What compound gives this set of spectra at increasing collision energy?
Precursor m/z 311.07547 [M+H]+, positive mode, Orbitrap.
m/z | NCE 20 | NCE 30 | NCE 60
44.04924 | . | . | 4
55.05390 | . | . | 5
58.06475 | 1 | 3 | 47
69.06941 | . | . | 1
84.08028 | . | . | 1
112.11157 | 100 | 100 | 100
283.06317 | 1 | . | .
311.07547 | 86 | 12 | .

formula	C14H19BrN2O
smiles	Brc1ccc(NC(=O)CN2CCCCCC2)cc1
name	2-(azepan-1-yl)-N-(4-bromophenyl)acetamide
